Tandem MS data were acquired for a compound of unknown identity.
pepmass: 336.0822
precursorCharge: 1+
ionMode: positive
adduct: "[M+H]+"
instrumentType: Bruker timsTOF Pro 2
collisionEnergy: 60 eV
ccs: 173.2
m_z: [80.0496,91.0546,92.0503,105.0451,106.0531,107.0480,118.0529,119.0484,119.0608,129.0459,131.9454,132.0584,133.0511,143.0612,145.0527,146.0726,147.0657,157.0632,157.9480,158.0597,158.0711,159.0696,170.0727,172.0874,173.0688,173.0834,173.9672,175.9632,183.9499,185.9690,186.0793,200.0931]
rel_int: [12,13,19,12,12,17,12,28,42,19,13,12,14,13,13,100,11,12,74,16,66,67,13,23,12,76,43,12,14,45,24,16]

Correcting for [M+H]+, the parent compound comes out at 336.0822 - 1.0073 = 335.0749 Da.
Allowing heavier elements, C14H18BrN5 fits at +1.1 ppm (RDBE 8).
The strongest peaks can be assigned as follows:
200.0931 C10H10N5+, loss of C4H9Br
173.9672 C4H5BrN3+, loss of C10H14N2
157.9480 C4H3BrN2+, loss of C10H16N3
143.0612 C9H7N2+, loss of C5H12BrN3
119.0608 C7H7N2+, loss of C7H12BrN3
119.0484 C6H5N3+, loss of C8H14BrN2
118.0529 C7H6N2+, loss of C7H13BrN3
106.0531 C6H6N2+, loss of C8H13BrN3
92.0503 C6H6N+, loss of C8H13BrN4
Correct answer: CC(C)Cn1ncc(Nc2ncncc2Br)c1C1CC1 with formula C14H18BrN5
